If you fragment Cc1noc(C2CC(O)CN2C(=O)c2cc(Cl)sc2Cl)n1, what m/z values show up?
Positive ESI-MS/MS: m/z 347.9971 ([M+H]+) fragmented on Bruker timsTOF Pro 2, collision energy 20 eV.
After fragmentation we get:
Dominant:
178.9126; 263.9645
Intermediate:
347.9966; 68.0499
